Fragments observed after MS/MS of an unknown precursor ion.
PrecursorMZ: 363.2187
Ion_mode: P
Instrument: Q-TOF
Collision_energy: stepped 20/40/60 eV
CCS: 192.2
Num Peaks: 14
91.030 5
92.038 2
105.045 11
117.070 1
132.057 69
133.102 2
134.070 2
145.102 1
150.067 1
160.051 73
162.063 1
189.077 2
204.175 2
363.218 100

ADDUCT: [M+H]+
FORMULA: C22H26N4O
NAME: 1-{2-methyl-3H-imidazo[4,5-b]pyridine-7-carbonyl}-3-{[4-(propan-2-yl)phenyl]methyl}pyrrolidine
SMILES: Cc1nc2c(C(=O)N3CCC(Cc4ccc(C(C)C)cc4)C3)ccnc2[nH]1
